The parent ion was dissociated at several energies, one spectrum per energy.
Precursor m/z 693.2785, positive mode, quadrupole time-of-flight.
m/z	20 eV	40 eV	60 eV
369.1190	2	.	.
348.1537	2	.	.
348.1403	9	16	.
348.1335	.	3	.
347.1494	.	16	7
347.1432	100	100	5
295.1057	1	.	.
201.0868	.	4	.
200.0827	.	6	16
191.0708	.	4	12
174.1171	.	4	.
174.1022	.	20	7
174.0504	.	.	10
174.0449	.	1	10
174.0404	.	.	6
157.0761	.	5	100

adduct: [2M+H]+
fragments: 157.0761 C10H9N2+
formula: C16H16F2N6O
name: 3-[1-(2,2-difluoroethyl)-1H-pyrazol-3-yl]-1-[(5-phenyl-1H-imidazol-2-yl)methyl]urea
smiles: O=C(NCc1ncc(-c2ccccc2)[nH]1)Nc1ccn(CC(F)F)n1
